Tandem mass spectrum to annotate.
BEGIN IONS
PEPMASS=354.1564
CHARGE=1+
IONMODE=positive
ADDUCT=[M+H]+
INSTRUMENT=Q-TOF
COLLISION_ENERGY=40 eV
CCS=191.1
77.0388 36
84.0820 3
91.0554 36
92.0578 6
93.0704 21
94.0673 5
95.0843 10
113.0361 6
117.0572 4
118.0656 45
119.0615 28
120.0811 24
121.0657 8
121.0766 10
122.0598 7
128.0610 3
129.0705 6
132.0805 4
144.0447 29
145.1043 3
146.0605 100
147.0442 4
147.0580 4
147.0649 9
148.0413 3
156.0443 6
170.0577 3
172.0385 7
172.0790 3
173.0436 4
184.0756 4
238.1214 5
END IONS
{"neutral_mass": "353.1488", "precursor_ion": "C18H20N5O3+", "fragments": "146.0605 C9H8NO+; 118.0656 C8H8N+; 91.0554 C7H7+", "diagnostic_ions": "91.0554 = benzyl/tropylium, 77.0388 = phenyl", "formula": "C18H19N5O3", "rdbe": "12", "groups": "amide, imide, urea, benzene ring, alkyne", "smiles": "C#CCCC1(CCC(=O)Nc2ccc(C3CC(=O)NC(=O)N3)cc2)N=N1"}
